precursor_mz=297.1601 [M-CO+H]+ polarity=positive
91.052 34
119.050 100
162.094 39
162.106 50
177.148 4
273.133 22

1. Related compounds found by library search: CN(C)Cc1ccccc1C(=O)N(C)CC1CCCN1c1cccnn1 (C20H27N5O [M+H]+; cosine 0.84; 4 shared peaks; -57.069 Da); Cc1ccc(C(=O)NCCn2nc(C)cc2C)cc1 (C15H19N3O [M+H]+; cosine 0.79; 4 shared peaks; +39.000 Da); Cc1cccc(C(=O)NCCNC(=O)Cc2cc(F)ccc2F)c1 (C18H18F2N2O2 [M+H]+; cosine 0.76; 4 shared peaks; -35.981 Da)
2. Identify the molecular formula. C19H20N2O3
3. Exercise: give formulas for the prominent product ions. 162.094 C10H12NO+; 119.050 C8H7O+
4. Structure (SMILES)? O1CC(C(=O)NCCNC(=O)c2cccc(C)c2)c2ccccc21
5. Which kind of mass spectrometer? Bruker timsTOF Pro 2
6. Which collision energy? 20 eV
7. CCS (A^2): 176.8
